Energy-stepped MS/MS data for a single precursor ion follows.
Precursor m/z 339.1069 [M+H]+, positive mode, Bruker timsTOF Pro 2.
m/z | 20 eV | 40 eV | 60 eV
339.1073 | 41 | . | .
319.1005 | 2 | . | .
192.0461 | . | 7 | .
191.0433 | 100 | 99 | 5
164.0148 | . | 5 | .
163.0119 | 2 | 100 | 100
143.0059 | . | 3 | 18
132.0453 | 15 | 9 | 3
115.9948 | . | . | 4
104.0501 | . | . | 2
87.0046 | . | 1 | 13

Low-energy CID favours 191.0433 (C7H6F3N2O+), whereas high-energy CID favours 163.0119 (C5H2F3N2O+).
1. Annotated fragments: 191.0433 C7H6F3N2O+, 163.0119 C5H2F3N2O+
2. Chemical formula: C15H13F3N4O2
3. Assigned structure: CCn1cc(C(=O)NCc2nc3ccccc3o2)c(C(F)(F)F)n1
